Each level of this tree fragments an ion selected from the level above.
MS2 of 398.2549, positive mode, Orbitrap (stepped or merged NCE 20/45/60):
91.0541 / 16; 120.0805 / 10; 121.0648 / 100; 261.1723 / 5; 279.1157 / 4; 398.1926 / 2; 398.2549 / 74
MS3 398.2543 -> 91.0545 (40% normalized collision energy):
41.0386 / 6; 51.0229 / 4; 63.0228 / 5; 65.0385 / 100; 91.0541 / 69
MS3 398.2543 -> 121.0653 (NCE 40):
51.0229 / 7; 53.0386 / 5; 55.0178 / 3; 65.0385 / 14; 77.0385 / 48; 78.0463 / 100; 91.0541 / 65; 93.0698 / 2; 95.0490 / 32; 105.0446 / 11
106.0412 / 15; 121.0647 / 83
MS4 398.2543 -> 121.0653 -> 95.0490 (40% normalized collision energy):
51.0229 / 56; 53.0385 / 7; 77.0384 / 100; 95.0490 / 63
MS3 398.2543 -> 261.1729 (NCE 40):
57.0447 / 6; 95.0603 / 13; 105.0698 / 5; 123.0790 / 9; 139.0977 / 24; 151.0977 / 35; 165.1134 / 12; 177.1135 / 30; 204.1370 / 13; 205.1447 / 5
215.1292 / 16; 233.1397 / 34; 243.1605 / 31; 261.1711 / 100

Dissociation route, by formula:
C22H32N5O2+ -(C15H25N5O2)-> C7H7+
C22H32N5O2+ -(C14H23N5O)-> C8H9O+ -(C2H2)-> C6H7O+
C22H32N5O2+ -(C6H9N4)-> C16H23NO2+
adduct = [M+H]+
formula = C22H31N5O2
smiles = CCNc1cc(N2CCC(CCC(=O)NCc3ccc(OC)cc3)CC2)ncn1
name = 3-{1-[6-(ETHYLAMINO)PYRIMIDIN-4-YL]PIPERIDIN-4-YL}-N-[(4-METHOXYPHENYL)METHYL]PROPANAMIDE
